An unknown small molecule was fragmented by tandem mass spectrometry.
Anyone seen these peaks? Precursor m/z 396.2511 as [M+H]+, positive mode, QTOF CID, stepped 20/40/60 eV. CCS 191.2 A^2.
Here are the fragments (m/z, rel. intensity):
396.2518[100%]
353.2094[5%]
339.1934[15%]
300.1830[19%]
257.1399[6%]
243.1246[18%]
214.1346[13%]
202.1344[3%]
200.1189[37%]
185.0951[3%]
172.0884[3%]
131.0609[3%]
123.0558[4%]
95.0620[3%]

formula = C21H29N7O
smiles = CN1CC(c2ccnc(N3CCCC3)n2)C2(C1)CN(C(=O)Cc1cncn1C)C2
